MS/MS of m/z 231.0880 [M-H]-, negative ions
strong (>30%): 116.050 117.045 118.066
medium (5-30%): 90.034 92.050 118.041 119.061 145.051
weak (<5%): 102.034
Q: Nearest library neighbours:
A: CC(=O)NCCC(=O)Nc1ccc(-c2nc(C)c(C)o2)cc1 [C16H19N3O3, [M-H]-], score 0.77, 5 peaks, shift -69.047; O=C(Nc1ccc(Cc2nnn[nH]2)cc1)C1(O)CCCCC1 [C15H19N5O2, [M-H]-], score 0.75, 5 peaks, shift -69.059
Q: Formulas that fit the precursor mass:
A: C6H13ClN8 (+0.5 ppm), C8H16ClF3N2 (-0.6 ppm), C11H20OS2 (-1.2 ppm), C6H12F4N4O (+2.4 ppm), C11H12N4O2 (-3.2 ppm); 6 CHNOPSFCl formulas within 5 ppm
Q: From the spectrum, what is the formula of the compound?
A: C11H12N4O2
Q: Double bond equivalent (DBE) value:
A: 8
Q: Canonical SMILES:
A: CC(C)(C(=O)O)n1cc(-c2ccccn2)nn1
Q: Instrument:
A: Orbitrap ID-X
Q: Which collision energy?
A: 60% (normalized)
